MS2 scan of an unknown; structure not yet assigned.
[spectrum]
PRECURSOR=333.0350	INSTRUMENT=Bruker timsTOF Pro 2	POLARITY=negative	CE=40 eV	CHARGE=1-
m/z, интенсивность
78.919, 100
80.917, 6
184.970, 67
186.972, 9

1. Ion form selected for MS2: [M-H]-
2. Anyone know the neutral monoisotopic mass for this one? 334.0429
3. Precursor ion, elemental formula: C14H14BrN4O-
4. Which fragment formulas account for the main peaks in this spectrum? 184.970 C6H6BrN2-; 78.919 Br-
5. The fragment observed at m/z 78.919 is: Br-
6. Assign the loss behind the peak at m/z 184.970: C8H8N2O
7. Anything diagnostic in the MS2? 78.919 = bromide
8. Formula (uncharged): C14H15BrN4O
9. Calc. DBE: 9
10. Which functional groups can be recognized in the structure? urea; pyridine; aryl bromide
11. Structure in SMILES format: Cc1nc(NC(=O)NCCc2cccnc2)ccc1Br
